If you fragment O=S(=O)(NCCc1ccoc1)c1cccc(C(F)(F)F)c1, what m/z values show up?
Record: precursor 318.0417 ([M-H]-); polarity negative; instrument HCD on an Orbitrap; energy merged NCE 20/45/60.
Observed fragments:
# major, > 30 %
318.041 [C13H11F3NO3S-],145.026 [C7H4F3-],208.988
# moderate, 5–30 %
160.037,223.999,64.970 [HO2S-]
# minor, ≤ 5 %
161.021,63.962 [O2S-],189.016,108.045 [C6H6NO-]
